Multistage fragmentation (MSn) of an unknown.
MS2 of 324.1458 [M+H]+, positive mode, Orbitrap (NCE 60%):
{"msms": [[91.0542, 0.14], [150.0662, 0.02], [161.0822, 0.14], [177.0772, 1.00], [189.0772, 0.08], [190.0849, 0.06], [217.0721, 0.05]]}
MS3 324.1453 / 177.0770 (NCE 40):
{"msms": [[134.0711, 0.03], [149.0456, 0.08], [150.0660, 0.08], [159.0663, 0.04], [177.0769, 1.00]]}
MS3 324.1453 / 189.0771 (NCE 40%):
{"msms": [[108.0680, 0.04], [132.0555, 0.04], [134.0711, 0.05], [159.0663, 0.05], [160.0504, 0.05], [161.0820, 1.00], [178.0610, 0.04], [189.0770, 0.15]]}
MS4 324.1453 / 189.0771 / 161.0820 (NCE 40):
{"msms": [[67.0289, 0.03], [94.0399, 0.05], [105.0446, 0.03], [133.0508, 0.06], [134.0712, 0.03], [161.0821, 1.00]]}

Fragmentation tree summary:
C17H18N5O2+, minus C9H9NO gives C8H9N4O+
C17H18N5O2+, minus C8H9NO gives C9H9N4O+, minus CO gives C8H9N4+
1. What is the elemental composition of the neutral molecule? C17H17N5O2
2. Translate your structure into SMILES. O=C(Cn1cnc2nc3n(c2c1=O)CCC3)NCc1ccccc1
